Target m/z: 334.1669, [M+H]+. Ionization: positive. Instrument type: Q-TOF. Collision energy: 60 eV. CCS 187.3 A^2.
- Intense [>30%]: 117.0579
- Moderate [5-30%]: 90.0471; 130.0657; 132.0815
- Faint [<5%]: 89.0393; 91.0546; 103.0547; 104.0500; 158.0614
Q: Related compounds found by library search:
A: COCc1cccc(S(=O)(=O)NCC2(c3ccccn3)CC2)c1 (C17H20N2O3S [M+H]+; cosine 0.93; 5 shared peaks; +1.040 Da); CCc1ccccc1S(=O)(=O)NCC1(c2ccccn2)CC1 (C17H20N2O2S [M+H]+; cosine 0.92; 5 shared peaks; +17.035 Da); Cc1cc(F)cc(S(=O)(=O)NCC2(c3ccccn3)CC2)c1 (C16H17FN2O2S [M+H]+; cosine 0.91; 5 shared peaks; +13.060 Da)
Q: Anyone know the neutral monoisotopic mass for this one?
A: 333.1590
Q: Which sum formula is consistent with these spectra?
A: C19H19N5O
Q: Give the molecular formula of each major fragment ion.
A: 132.0815 C9H10N+, 130.0657 C9H8N+, 117.0579 C8H7N+, 90.0471 C7H6+, 89.0393 C7H5+
Q: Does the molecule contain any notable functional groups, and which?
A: amide; benzene ring; pyridine
Q: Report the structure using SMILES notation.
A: n1ccccc1C1(CNC(=O)c2cn(-c3cccc(C)c3)nn2)CC1
